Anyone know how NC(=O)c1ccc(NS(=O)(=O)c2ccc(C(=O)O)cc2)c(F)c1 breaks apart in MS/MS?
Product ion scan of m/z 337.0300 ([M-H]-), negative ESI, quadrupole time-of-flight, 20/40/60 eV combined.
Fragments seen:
**intense, 30-100%** 337.031
**moderate, 5-30%** 250.035, 229.079, 166.066, 186.073, 293.041, 110.041, 153.047, 191.062, 273.069
**faint, 0-5%** 211.068, 93.035
CCS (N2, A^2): 174.1
